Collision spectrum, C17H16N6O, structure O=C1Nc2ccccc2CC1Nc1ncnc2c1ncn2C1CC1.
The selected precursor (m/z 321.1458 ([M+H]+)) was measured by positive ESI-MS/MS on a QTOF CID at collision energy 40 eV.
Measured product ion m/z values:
strong (>30%): 176.094 [C8H10N5+] 118.066 [C8H8N+]
medium (5-30%): 136.062 [C5H6N5+] 216.089 [C10H10N5O+] 128.050 [C9H6N+]
weak (<5%): 159.068 [C8H7N4+] 146.060 [C9H8NO+] 321.146 [C17H17N6O+]
